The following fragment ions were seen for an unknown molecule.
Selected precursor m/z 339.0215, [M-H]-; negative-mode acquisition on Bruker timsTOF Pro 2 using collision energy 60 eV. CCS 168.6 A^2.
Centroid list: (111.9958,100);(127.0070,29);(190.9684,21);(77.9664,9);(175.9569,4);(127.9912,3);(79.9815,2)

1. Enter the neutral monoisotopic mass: 340.0285
2. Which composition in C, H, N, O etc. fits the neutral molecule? C14H13ClN2O4S
3. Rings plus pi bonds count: 9
4. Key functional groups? carboxylic acid, sulfonamide, benzene ring, pyridine, aryl chloride
5. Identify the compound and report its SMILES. c1ccccc1CC(NS(=O)(=O)c1cncc(Cl)c1)C(=O)O
6. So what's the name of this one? (2R)-2-(5-chloropyridine-3-sulfonamido)-3-phenylpropanoic acid
